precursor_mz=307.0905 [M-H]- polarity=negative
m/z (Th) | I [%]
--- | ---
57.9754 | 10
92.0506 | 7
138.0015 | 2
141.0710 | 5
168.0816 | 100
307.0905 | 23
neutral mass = 308.0983
formula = C18H16N2OS
fragments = 168.0816 C12H10N-, 92.0506 C6H6N-, 57.9754 CNS-
groups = aniline nitrogen; benzene ring; furan
name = 1-(biphenyl-4-yl)-3-(furan-2-ylmethyl)thiourea
smiles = C(NC(=S)Nc1ccc(-c2ccccc2)cc1)c1ccco1
instrument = Orbitrap ID-X, MSn scans merged into one pseudo-MS2
collision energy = stepped or merged NCE 15/20/40/60
